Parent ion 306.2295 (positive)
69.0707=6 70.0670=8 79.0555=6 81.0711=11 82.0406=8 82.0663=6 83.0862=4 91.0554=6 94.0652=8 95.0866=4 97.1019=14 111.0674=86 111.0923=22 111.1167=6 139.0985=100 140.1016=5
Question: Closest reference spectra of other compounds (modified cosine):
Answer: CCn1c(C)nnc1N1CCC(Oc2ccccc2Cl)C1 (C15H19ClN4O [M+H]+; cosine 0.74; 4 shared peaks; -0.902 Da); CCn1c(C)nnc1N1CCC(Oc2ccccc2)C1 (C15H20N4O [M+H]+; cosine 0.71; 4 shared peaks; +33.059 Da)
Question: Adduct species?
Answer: [M+H]+
Question: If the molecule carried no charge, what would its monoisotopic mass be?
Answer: 305.2216
Question: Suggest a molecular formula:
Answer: C16H27N5O
Question: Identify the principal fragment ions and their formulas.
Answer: 139.0985 C6H11N4+, 111.0923 C6H11N2+, 111.0674 C4H7N4+, 97.1019 C7H13+, 94.0652 C6H8N+, 82.0406 C3H4N3+, 81.0711 C6H9+, 70.0670 C4H8N+
Question: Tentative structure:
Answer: NCC(C(=O)N1CCCn2nncc2C1)C1CCCCCC1
Question: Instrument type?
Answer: Bruker timsTOF Pro 2
Question: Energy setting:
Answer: 60 eV
Question: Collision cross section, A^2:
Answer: 179.0
